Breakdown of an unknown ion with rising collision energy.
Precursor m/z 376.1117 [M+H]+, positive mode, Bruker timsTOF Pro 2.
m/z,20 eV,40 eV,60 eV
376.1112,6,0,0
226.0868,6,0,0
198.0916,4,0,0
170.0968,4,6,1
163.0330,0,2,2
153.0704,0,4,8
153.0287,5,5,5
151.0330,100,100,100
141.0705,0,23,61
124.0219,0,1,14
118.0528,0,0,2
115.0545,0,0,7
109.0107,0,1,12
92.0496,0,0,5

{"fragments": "151.0330 C7H7N2S+; 141.0705 C11H9+", "formula": "C21H17N3O2S", "smiles": "O=C(Cc1cccc2ccccc12)NCC(=O)Nc1nc2ccccc2s1", "name": "N-{[(1,3-benzothiazol-2-yl)carbamoyl]methyl}-2-(naphthalen-1-yl)acetamide"}
